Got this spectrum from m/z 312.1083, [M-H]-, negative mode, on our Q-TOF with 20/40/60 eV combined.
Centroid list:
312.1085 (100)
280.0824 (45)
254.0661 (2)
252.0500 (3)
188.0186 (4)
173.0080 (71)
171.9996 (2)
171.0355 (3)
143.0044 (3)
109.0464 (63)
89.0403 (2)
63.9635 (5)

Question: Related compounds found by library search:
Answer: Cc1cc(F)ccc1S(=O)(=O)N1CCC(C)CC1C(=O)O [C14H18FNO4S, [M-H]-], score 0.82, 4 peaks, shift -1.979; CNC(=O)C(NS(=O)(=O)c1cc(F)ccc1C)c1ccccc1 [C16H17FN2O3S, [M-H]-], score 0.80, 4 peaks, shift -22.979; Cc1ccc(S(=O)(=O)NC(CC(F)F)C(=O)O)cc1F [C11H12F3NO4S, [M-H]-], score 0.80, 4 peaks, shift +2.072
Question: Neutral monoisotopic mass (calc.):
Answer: 313.1148
Question: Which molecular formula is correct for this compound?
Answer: C15H20FNO3S
Question: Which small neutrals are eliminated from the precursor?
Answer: CH4O (methanol) to 280.0824
Question: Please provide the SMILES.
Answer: COC1CC(NS(=O)(=O)Cc2cccc(F)c2)C12CCC2
